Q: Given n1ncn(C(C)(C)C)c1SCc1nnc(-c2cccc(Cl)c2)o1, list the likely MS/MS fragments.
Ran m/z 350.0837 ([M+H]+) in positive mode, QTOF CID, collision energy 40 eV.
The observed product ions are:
138.9951:100 137.0157:39 224.9889:18 102.0465:13 193.0168:11 70.0404:11
CCS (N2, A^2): 185.8
